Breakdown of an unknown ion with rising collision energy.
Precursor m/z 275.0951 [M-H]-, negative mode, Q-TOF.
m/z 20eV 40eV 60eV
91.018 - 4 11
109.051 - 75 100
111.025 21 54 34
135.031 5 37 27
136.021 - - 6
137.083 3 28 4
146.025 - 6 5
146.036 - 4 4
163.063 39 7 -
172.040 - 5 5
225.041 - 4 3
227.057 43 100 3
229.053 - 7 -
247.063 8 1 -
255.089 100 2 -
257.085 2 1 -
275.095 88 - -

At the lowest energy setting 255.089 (C13H11N4O2-) is the base peak; at the highest, 109.051 (C4H5N4-) is.
Note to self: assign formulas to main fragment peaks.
255.089 C13H11N4O2-, 227.057 C11H7N4O2-, 163.063 C7H7N4O-, 137.083 C6H9N4-, 135.031 C5H3N4O-, 111.025 C6H4FO-, 109.051 C4H5N4-, 91.018 C6H3O-
Predicted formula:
C13H13FN4O2
In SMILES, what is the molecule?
O=C(Nc1n[nH]c(C2CCC2)n1)c1ccc(O)cc1F
